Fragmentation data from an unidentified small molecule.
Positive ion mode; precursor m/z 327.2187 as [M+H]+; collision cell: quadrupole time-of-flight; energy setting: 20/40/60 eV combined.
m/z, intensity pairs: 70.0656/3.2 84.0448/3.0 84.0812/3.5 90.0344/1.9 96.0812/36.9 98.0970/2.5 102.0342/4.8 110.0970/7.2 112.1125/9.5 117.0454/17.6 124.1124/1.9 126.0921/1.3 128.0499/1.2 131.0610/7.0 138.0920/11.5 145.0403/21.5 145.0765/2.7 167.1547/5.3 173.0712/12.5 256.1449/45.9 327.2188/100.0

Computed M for [M+H]+: 327.2187 - 1.0073 = 326.2114
Of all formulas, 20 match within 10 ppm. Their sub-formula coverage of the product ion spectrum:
C19H26N4O +2.3 ppm, 100%
C9H24F2N10O +3.6 ppm, 63%
C14H26F4N4 +6.3 ppm, 58%
C12H23FN10 +7.1 ppm, 75%
Only C19H26N4O explains m/z 126.0921, assigning it to C7H12NO+; C12H23FN10 does not.
On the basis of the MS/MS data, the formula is C19H26N4O (+2.3 ppm; 9 rings and double bonds).
So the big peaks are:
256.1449 C15H18N3O+, loss of pyrrolidine (C4H9N)
173.0712 C10H9N2O+, loss of C9H18N2
145.0403 C8H5N2O+, loss of C11H22N2
117.0454 C7H5N2+, loss of C12H22N2O
96.0812 C6H10N+, loss of C13H17N3O
Q: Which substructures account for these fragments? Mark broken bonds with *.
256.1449 *C1CCN(CCC(=O)Nc2cccc(C#N)c2)CC1
173.0712 *CCC(=O)Nc1cccc(C#N)c1
145.0403 *C(=O)Nc1cccc(C#N)c1
117.0454 *Nc1cccc(C#N)c1
Best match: N#Cc1cccc(NC(=O)CCN2CCC(N3CCCC3)CC2)c1 [C19H26N4O]
